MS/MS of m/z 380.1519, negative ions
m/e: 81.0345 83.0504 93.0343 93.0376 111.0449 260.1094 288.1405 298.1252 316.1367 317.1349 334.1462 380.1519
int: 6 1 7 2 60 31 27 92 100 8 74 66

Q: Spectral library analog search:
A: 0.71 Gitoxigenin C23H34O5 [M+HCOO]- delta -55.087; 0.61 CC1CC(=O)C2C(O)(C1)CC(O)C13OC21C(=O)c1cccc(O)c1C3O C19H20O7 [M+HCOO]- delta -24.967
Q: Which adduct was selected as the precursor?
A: [M+HCOO]-
Q: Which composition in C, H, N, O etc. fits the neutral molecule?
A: C18H22FNO4
Q: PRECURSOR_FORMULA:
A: C19H23FNO6-
Q: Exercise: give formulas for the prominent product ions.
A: 334.1462 C18H21FNO4-; 316.1367 C18H19FNO3-; 298.1252 C18H17FNO2-; 288.1405 C17H19FNO2-; 260.1094 C15H15FNO2-; 111.0449 C6H7O2-; 93.0343 C6H5O-; 81.0345 C5H5O-
Q: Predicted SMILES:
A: C1C(C(=O)NC2CCC(c3cccc(F)c3)C2)=CC(O)C(O)C1O
Q: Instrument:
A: Bruker timsTOF Pro 2
Q: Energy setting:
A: stepped 20/40/60 eV
Q: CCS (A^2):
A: 190.6
